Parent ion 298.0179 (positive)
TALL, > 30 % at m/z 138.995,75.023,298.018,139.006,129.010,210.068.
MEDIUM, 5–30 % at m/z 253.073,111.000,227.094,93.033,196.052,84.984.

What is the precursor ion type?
[M+Na]+
What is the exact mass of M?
275.0286
Elemental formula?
C10H13NO4S2
Give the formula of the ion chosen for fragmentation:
C10H13NNaO4S2+
Neutral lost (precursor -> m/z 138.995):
C8H8NaS
Anyone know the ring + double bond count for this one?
5
Q: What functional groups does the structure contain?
carboxylic acid, sulfonamide, pyrrolidine, thiophene
Proposed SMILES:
Cc1ccc(S(=O)(=O)N2CCCC2C(=O)O)s1
Which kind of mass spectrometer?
Orbitrap ID-X, MSn scans merged into one pseudo-MS2
Energy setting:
NCE 20/30/40/60 merged
